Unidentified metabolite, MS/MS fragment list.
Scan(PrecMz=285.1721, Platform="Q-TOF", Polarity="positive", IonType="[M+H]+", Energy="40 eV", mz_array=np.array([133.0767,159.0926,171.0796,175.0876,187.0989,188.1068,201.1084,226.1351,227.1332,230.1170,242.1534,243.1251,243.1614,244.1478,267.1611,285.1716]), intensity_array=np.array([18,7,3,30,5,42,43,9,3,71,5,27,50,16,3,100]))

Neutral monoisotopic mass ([M+H]+): 285.1721 - 1.0073 = 284.1648 Da
My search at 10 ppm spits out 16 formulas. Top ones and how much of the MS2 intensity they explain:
C16H20N4O +3.9 ppm, 82%
C8H24N6O3S +6.2 ppm, 52%
C11H20F4N4 +8.5 ppm, 62%
C9H17FN10 +9.3 ppm, 63%
m/z 267.1611 -> C16H19N4+ (from C16H20N4O); no match within C9H17FN10.
The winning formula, C16H20N4O, shows a +3.9 ppm deviation and RDBE 9.
Main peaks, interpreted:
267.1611 C16H19N4+, loss of water (H2O)
243.1614 C14H19N4+, loss of ketene (C2H2O)
243.1251 C13H15N4O+, loss of C3H6
230.1170 C12H14N4O+, loss of C4H7
226.1351 C14H16N3+, loss of C2H5NO
187.0989 C10H11N4+, loss of C6H10O
In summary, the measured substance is CC(=O)Nc1cc(-c2nnc3n2CCCCC3)ccc1C, of composition C16H20N4O.
